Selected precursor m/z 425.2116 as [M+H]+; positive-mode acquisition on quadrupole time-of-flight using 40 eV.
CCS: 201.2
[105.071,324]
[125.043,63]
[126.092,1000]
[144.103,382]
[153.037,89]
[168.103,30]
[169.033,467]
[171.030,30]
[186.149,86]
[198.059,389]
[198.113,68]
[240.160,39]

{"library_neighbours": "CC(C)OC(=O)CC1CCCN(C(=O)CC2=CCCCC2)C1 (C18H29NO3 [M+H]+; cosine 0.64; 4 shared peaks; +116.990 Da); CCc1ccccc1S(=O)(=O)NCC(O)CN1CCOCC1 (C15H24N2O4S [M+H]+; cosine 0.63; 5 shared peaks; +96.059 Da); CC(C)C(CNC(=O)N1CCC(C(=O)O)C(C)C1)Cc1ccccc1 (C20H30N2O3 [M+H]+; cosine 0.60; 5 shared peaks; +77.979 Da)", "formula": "C21H32N2O5S", "precursor_ion": "C21H33N2O5S+", "groups": "ester, amide, sulfonamide, benzene ring, piperidine", "name": "propan-2-yl 2-{1-[3-(2,5-dimethylbenzenesulfonamido)propanoyl]piperidin-3-yl}acetate", "smiles": "Cc1ccc(C)c(S(=O)(=O)NCCC(=O)N2CCCC(CC(=O)OC(C)C)C2)c1"}
